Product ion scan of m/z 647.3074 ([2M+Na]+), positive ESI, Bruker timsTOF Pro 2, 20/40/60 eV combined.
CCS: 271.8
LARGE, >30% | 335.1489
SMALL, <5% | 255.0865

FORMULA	C17H20N4O2
NAME	[1,1'-bi(cyclopropane)]-1-yl 1-(4,6-dimethylpyrimidin-2-yl)-3-methyl-1H-pyrazole-4-carboxylate
SMILES	Cc1cc(C)nc(-n2cc(C(=O)OC3(C4CC4)CC3)c(C)n2)n1
